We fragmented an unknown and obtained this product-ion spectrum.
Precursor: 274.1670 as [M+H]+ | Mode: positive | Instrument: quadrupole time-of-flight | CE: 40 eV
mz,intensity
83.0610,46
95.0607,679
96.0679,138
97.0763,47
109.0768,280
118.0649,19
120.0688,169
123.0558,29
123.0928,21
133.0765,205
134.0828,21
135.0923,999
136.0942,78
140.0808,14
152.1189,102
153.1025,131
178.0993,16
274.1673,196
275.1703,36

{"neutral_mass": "273.1590", "precursor_ion": "C14H20N5O+", "fragments": "152.1189 C8H14N3+, 135.0923 C8H11N2+, 133.0765 C8H9N2+, 120.0688 C7H8N2+, 109.0768 C6H9N2+, 97.0763 C5H9N2+, 95.0607 C5H7N2+, 83.0610 C4H7N2+", "formula": "C14H19N5O", "rdbe": "8", "groups": "amide, imidazole, pyrazole", "name": "2-(1-methyl-1H-pyrazol-4-yl)-N-{2-methyl-5H,6H,7H,8H-imidazo[1,2-a]pyridin-6-yl}acetamide", "smiles": "Cc1cn2c(n1)CCC(NC(=O)Cc1cnn(C)c1)C2"}
